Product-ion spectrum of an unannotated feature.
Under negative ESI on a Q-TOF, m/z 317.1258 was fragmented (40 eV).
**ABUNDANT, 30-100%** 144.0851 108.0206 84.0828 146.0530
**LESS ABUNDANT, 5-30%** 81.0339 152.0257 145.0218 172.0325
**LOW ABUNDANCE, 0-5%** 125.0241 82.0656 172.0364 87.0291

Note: [M-H]- assumed; M = 317.1258 + 1.0073 = 318.1331 Da.
Within 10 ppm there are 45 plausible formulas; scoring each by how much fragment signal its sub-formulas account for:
C13H20F2N4OS +1.5 ppm, 97%
C11H25F2N2O2PS -3.7 ppm, 92%
C16H19FN4S +5.1 ppm, 75%
Selected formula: C13H20F2N4OS (error +1.5 ppm, RDBE 5).
The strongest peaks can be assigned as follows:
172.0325 C6H4F2N3O-, loss of C7H15NS
146.0530 C5H6F2N3-, loss of C8H13NOS
144.0851 C7H14NS-, loss of C6H5F2N3O
108.0206 C4H2N3O-, loss of C9H17F2NS
84.0828 C5H10N-, loss of C8H9F2N3OS
82.0656 C5H8N-, loss of C8H11F2N3OS
Substructures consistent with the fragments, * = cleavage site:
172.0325 *C(=O)Nc1cnn(CC(F)F)c1
146.0530 *Nc1cnn(CC(F)F)c1
144.0851 *N1CCSC(C(C)C)C1
108.0206 *C(=O)Nc1cnn(*)c1
Identity: N-[1-(2,2-difluoroethyl)-1H-pyrazol-4-yl]-2-(propan-2-yl)thiomorpholine-4-carboxamide, C13H20F2N4OS, structure CC(C)C1CN(C(=O)Nc2cnn(CC(F)F)c2)CCS1.
